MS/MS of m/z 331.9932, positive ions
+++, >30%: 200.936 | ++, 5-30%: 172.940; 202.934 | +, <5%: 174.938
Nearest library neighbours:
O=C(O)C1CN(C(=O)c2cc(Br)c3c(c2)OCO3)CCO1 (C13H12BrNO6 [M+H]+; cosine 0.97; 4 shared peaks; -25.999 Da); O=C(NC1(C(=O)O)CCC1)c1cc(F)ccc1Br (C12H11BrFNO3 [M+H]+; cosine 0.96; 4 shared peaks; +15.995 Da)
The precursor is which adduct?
[M+H]+
Provide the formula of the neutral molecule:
C12H11BrFNO4
2D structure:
c1cc(F)cc(C(=O)N2CCOCC2C(=O)O)c1Br
Instrument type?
Bruker timsTOF Pro 2
Which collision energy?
40 eV
CCS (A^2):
157.8
